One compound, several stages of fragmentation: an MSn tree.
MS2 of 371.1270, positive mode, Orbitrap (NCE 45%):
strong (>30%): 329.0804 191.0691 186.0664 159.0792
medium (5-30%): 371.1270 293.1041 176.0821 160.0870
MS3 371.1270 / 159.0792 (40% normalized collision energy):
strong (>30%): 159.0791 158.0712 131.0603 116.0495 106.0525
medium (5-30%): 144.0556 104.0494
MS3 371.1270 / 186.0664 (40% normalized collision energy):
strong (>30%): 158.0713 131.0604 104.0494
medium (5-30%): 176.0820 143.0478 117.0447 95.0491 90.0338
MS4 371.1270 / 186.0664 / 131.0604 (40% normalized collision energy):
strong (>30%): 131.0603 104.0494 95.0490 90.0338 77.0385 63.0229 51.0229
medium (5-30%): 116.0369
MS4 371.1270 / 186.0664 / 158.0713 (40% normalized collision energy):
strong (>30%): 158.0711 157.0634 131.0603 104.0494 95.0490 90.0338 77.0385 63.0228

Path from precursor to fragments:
C19H20ClN4O2+, minus C10H11ClNO2 gives C9H9N3+
C19H20ClN4O2+, minus C9H12ClNO gives C10H8N3O+, minus C2HNO gives C8H7N2+
C19H20ClN4O2+, minus C9H12ClNO gives C10H8N3O+, minus CO gives C9H8N3+
{"adduct": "[M+H]+", "formula": "C19H19ClN4O2", "smiles": "CCCOc1ccc(NC(=O)c2cncc(-c3cnn(C)c3)c2)cc1Cl"}
